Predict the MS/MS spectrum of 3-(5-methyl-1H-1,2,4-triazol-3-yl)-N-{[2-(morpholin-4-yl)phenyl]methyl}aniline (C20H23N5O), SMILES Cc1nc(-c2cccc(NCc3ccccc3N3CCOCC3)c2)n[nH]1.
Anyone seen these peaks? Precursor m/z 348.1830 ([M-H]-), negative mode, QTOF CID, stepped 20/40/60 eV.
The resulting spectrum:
strong (>30%): 172.0757 [C11H10NO-] 348.1841 [C20H22N5O-]
medium (5-30%): 117.0474 [C7H5N2-] 145.0644 [C10H9O-]
weak (<5%): 90.0349 [C6H4N-] 171.0670 [C9H7N4-] 302.1409 [C18H16N5-]
